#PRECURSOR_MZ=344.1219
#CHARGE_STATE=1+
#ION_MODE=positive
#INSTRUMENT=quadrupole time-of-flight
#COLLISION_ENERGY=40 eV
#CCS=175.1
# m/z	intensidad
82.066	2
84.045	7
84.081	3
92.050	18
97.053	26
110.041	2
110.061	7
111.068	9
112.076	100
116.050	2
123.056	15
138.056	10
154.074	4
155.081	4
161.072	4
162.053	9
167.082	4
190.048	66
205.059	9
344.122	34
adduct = [M+H]+
formula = C15H16F3N3O3
smiles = CCc1nc(C)c(C(=O)NCc2cccnc2OCC(F)(F)F)o1
